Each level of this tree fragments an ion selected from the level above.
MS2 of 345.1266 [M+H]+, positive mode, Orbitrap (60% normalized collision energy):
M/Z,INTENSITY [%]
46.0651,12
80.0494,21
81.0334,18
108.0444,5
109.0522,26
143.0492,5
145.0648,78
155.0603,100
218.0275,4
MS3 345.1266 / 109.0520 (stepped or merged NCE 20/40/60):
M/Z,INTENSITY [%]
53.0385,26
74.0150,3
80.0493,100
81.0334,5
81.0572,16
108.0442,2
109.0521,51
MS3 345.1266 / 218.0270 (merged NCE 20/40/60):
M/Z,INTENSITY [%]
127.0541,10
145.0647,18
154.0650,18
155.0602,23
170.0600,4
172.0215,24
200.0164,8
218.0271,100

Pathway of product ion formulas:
C18H21N2O3S+, minus C12H14NO2S gives C6H7NO+
C18H21N2O3S+, minus C7H13NO gives C11H8NO2S+
- Formula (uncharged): C18H20N2O3S
- Compound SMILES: CN(C)C(CNS(=O)(=O)c1ccc2ccccc2c1)c1ccco1
